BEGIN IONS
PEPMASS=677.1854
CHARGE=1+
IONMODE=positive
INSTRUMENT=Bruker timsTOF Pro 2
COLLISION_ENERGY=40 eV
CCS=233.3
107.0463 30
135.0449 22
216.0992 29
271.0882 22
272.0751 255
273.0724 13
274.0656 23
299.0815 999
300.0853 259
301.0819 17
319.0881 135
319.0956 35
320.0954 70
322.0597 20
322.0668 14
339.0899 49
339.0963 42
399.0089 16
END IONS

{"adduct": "[2M+H]+", "neutral_mass": "338.0878", "formula": "C16H13F3N2O3", "name": "5-{2-[3-(difluoromethoxy)phenyl]acetamido}-2-fluorobenzamide", "smiles": "NC(=O)c1cc(NC(=O)Cc2cccc(OC(F)F)c2)ccc1F"}
